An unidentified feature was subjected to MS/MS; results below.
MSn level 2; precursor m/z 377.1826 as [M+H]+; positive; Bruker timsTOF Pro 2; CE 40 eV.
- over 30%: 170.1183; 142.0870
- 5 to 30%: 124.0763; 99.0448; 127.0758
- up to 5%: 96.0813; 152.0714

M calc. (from [M+H]+): 377.1826 - 1.0073 = 376.1753 Da
Against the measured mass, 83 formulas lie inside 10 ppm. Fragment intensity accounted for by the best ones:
C11H24N10O3S -0.1 ppm, 100%
C15H25FN4O6 -1.3 ppm, 100%
C18H24N4O5 +1.7 ppm, 100%
Parsimony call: C18H24N4O5 (+1.7 ppm, RDBE 9) beats C11H24N10O3S, which covers the fragments equally but needs more heteroatom kinds.
Peak-by-peak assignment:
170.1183 C9H16NO2+, loss of C9H9N3O3
142.0870 C7H12NO2+, loss of C11H13N3O3
127.0758 C7H11O2+, loss of C11H14N4O3
124.0763 C7H10NO+, loss of C11H15N3O4
99.0448 C5H7O2+, loss of C13H18N4O3
96.0813 C6H10N+, loss of C12H15N3O5
Putative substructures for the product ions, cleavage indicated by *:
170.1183 *CN1CCCC(C(=O)OCC)C1
96.0813 *CN1CCCC(*)C1
Output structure CCOC(=O)C1CCCN(CC(=O)Nc2cc(C(N)=O)cc(C(N)=O)c2)C1, formula C18H24N4O5.
